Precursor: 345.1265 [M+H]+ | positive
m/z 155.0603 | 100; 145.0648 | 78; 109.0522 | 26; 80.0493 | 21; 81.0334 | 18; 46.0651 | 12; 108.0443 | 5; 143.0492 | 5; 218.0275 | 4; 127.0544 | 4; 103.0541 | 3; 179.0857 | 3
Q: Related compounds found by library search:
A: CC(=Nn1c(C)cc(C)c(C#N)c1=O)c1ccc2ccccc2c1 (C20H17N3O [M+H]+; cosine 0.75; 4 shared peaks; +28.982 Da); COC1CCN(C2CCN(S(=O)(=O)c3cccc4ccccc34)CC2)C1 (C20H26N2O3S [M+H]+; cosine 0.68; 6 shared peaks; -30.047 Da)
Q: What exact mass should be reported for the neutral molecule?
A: 344.1195
Q: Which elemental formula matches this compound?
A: C18H20N2O3S
Q: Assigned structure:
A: CN(C)C(CNS(=O)(=O)c1ccc2ccccc2c1)c1ccco1
Q: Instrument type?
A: Orbitrap ID-X
Q: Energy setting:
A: NCE 60
